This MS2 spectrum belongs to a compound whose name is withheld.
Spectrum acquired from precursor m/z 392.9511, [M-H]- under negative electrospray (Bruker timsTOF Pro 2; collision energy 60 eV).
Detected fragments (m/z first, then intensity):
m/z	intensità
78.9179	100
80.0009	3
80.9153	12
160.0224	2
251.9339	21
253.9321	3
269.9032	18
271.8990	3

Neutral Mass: 393.9587
Precursor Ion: C16H8BrF2N2OS-
Diagnostic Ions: 78.9179 = bromide
Formula: C16H9BrF2N2OS
Rdbe: 12
Smiles: c1cccc(-c2ncc(C(=O)Nc3c(F)cc(Br)cc3F)s2)c1
Name: N-(4-bromo-2,6-difluorophenyl)-2-phenyl-1,3-thiazole-5-carboxamide
